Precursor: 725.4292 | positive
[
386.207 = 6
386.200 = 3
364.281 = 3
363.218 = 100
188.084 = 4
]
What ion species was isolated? [2M+H]+. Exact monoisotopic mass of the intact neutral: 362.2107. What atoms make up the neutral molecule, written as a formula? C22H26N4O. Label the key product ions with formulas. 363.218 C22H27N4O+. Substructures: amide; benzene ring; pyrrolidine; pyrazole; pyrimidine. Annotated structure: Cc1ccc(C2CC(C)N(C(=O)c3c(C)nn4c(C)cc(C)nc34)C2)cc1. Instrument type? Bruker timsTOF Pro 2. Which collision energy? 20 eV. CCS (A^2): 274.2.
